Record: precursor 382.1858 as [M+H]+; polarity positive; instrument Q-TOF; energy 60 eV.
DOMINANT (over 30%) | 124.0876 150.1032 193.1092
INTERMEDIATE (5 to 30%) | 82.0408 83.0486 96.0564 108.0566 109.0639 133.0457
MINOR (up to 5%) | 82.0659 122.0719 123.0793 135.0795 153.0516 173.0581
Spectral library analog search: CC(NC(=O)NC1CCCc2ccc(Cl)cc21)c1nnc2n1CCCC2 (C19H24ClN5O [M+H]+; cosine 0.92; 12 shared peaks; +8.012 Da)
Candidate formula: C18H22F3N5O
Structure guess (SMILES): CC(NC(=O)NCc1ccccc1CC(F)(F)F)c1nnc2n1CCCC2
